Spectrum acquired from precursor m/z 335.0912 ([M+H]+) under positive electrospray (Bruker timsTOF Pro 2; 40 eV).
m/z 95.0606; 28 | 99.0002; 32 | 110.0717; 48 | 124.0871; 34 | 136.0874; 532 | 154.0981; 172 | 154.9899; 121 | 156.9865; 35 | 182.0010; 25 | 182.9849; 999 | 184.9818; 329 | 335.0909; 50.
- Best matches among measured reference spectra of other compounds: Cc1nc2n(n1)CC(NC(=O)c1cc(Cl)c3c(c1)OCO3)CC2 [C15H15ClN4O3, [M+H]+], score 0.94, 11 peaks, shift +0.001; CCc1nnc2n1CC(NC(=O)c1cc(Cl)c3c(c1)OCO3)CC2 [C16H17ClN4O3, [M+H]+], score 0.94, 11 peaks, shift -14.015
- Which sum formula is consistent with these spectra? C15H15ClN4O3
- Major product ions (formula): 182.9849 C8H4ClO3+; 154.9899 C7H4ClO2+; 136.0874 C7H10N3+; 124.0871 C6H10N3+; 110.0717 C5H8N3+; 99.0002 C5H4Cl+
- List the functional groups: amide, benzene ring, aryl chloride
- Give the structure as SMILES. Cc1nnc2n1CC(NC(=O)c1cc(Cl)c3c(c1)OCO3)CC2
